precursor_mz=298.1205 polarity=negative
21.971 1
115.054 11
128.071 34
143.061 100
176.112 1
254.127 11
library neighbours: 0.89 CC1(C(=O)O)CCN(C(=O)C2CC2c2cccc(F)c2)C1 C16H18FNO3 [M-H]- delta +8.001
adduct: [M-H]-
neutral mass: 299.1270
candidate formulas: C16H17N3O3 (+2.6 ppm), C14H19F2N3S (+3.3 ppm), C13H21ClF3NO (+4.7 ppm), C11H17F4N3O2 (+7.0 ppm); 31 CHNOPSFCl formulas within 10 ppm
formula: C16H17N3O3
precursor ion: C16H16N3O3-
fragments: 143.061 C9H7N2-, 128.071 C6H10NO2-
rdbe: 10
smiles: O=C(O)C1CCCN(C(=O)c2c[nH]nc2-c2ccccc2)C1
name: 1-(3-phenyl-1H-pyrazole-4-carbonyl)piperidine-3-carboxylic acid
instrument: Bruker timsTOF Pro 2
collision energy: 40 eV
